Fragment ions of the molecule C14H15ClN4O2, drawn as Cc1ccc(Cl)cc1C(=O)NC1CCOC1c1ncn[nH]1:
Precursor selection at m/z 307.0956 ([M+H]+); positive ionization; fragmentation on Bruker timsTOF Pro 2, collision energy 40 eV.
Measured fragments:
89.0391 5 / 99.0005 2 / 125.0157 87 / 153.0105 100
